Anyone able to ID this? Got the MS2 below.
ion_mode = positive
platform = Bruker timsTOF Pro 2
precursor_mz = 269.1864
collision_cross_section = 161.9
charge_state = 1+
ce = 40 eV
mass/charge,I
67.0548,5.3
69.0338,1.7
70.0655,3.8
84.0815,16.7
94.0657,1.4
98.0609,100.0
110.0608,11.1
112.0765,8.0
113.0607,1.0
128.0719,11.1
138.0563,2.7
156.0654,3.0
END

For [M+H]+ the neutral molecule weighs 269.1864 - 1.0073 = 268.1791.
Candidates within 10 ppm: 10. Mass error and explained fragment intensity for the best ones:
C7H24N8OS -1.0 ppm, 14%
C14H24N2O3 +1.6 ppm, 98%
C12H26F2N2S +2.4 ppm, 14%
C8H25N6O2P +5.5 ppm, 14%
C12H21FN6 -7.6 ppm, 29%
m/z 98.0609 unexplained by C12H21FN6; explained by C14H24N2O3 as C5H8NO+.
C14H24N2O3 accounts for the largest share of fragment intensity and is selected (+1.6 ppm, RDBE 4).
Fragment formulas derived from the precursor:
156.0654 C7H10NO3+, loss of C7H15N
128.0719 C6H10NO2+, loss of C8H15NO
112.0765 C6H10NO+, loss of C8H15NO2
110.0608 C6H8NO+, loss of C8H17NO2
98.0609 C5H8NO+, loss of C9H17NO2
84.0815 C5H10N+, loss of C9H15NO3; tetrahydropyridinium (piperidine type)
70.0655 C4H8N+, loss of C10H17NO3; pyrrolinium (proline/pyrrolidine immonium)
67.0548 C5H7+, loss of C9H18N2O3
Fragmentation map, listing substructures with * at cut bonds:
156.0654 *OC(=O)C1CCN(C(*)=O)CC1
128.0719 *OC(=O)C1CCN(*)CC1
98.0609 *C(=O)N1CCCC1
84.0815 *C1CCN(*)CC1
Confirmed: CC(C)OC(=O)C1CCN(C(=O)N2CCCC2)CC1 (C14H24N2O3).
